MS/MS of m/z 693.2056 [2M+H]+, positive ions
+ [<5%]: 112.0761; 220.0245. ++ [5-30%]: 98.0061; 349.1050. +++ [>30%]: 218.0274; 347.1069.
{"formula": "C17H18N2O4S", "rdbe": "10", "name": "3-methyl-1-{3-[(1,3-thiazol-4-yl)methoxy]benzoyl}pyrrolidine-3-carboxylic acid", "smiles": "O=C(O)C1(C)CCN(C(=O)c2cccc(OCc3cscn3)c2)C1", "instrument": "Bruker timsTOF Pro 2", "collision_energy": "stepped 20/40/60 eV", "ccs": "246.5"}
